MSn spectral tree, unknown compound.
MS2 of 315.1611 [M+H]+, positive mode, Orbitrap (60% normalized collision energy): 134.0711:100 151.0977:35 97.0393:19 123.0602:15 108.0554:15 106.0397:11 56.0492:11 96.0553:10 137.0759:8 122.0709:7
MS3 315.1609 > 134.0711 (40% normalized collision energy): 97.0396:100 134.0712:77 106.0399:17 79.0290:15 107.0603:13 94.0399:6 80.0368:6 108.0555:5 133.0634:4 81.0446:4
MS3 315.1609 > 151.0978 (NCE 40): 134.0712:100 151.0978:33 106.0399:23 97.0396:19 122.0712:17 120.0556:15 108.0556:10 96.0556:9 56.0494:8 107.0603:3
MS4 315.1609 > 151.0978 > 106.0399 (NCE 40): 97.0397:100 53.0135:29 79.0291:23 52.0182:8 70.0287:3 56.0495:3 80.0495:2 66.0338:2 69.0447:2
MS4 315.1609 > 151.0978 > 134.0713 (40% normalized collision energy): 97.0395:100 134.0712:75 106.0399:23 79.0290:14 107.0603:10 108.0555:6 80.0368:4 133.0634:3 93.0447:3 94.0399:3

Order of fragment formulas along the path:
C17H20FN4O+ -(C10H12FNO)-> C7H8N3+
C17H20FN4O+ -(C10H9FO)-> C7H11N4+ -(C2H7N)-> C5H4N3+
C17H20FN4O+ -(C10H9FO)-> C7H11N4+ -(H3N)-> C7H8N3+
FORMULA	C17H19FN4O
SMILES	C1C(Nc2ncccn2)CN1C(=O)CCc1ccc(C)c(F)c1
